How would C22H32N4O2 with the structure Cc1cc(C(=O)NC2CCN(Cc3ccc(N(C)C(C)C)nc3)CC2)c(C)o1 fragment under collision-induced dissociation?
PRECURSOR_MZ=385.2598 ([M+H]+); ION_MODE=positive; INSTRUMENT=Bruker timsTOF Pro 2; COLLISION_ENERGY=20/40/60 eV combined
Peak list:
93.0576 [5](C6H7N+) 94.0654 [6](C6H8N+) 109.0769 [3](C6H9N2+) 121.0767 [52](C7H9N2+) 123.0455 [2](C7H7O2+) 163.1236 [100](C10H15N2+) 165.1395 [2](C10H17N2+)
Ion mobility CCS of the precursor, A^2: 209.5
